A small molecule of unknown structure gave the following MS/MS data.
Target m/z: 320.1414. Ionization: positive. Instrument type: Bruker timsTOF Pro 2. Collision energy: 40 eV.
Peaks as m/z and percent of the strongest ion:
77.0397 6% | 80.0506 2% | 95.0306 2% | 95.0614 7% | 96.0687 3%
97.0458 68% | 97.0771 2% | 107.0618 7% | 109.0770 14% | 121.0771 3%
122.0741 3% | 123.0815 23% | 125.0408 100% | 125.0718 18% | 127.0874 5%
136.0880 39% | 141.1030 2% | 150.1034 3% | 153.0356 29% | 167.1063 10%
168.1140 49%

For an [M+H]+ ion, the uncharged species has mass 320.1414 - 1.0073 = 319.1341 Da.
formula_candidates=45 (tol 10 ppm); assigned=C16H18FN3O3; error=+2.8 ppm; rdbe=9
Interpretation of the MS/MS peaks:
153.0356 C8H6FO2+, loss of C8H13N3O
127.0874 C6H11N2O+, loss of C10H8FNO2
125.0408 C7H6FO+, loss of C9H13N3O2
97.0458 C6H6F+, loss of C10H13N3O3
Q: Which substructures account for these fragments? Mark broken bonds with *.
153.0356 *C(C(=O)O)c1ccc(F)cc1
97.0458 *c1ccc(F)cc1
Identified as 2-(4-fluorophenyl)-2-[2-(1-methyl-1H-pyrazol-4-yl)morpholin-4-yl]acetic acid (C16H18FN3O3); SMILES: Cn1cc(C2CN(C(C(=O)O)c3ccc(F)cc3)CCO2)cn1
